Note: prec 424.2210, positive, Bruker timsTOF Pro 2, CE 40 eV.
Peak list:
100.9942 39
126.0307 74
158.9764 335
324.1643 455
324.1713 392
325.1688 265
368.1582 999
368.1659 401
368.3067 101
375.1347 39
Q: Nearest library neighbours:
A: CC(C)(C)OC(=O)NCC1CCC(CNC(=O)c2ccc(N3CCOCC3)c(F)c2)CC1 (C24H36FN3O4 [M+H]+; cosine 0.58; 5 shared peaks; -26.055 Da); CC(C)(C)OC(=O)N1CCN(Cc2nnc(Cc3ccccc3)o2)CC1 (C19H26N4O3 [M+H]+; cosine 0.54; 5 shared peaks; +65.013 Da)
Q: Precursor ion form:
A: [M+Na]+
Q: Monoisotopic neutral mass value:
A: 401.2315
Q: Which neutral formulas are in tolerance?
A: C22H31N3O4 (+0.8 ppm), C25H30F3N (-3.1 ppm), C20H36NO5P (-3.3 ppm), C22H34ClF2NO (+5.2 ppm); 58 CHNOPSFCl formulas within 10 ppm
Q: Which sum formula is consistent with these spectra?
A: C22H31N3O4
Q: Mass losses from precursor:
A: C4H8 (butene) to 368.1582
Q: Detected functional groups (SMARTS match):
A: amide, methoxy, carbamate, benzene ring, indole, piperidine
Q: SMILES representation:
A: COc1ccc2c(ccn2CC(=O)N2CCC(NC(=O)OC(C)(C)C)CC2C)c1
Q: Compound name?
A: tert-butyl N-{1-[2-(5-methoxy-1H-indol-1-yl)acetyl]-2-methylpiperidin-4-yl}carbamate
